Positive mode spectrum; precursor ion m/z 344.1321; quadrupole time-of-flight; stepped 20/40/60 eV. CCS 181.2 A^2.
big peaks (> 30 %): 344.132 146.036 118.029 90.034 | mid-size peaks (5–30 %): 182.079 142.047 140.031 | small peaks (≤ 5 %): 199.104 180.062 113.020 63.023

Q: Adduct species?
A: [M+H]+
Q: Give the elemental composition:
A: C17H15F2N5O
Q: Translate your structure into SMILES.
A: O=C(NC1CCN(c2ccc(F)cc2F)C1)c1ccc2[nH]nnc2c1
